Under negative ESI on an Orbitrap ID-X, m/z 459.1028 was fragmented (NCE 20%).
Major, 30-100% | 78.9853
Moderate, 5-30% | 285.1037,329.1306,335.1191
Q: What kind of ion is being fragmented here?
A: [M+HCOO]-
Q: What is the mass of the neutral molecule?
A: 414.1050
Q: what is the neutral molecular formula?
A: C21H19FN2O4S
Q: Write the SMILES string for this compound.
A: c1(Oc2ccccc2)ccc(NC(=O)CN(c2ccccc2F)S(C)(=O)=O)cc1
